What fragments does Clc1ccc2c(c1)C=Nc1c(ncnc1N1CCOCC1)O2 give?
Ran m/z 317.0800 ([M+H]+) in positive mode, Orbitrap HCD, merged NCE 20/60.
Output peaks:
      Ion m/z    norm. int.           Ion
      69.0447            39
      86.0600            21       C4H8NO+
      94.0399            32       C4H4N3+
     113.0710            42
     150.0106            81
     166.0056            22
     168.0213            47
     177.0216            22     C9H6ClN2+
     178.0056            83
     178.0292            22
     180.0212            42
     191.0372            35
     196.0162            32
     205.0165           123   C10H6ClN2O+
     232.0274            21   C11H7ClN3O+
     317.0799          1000 C15H14ClN4O2+
